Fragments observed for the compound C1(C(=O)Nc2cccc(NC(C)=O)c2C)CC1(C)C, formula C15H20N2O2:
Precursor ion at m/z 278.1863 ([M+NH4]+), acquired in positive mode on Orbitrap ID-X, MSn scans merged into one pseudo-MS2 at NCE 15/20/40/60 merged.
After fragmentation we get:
{"peak_list": [[261.160, 999, "C15H21N2O2+"], [97.065, 462, "C6H9O+"], [165.102, 323, "C9H13N2O+"], [123.092, 314, "C7H11N2+"], [106.065, 144, "C7H8N+"], [243.149, 142, "C15H19N2O+"], [124.076, 135], [69.070, 131, "C5H9+"], [108.068, 114], [191.081, 90, "C10H11N2O2+"], [41.039, 88, "C3H5+"], [149.071, 80, "C8H9N2O+"]]}
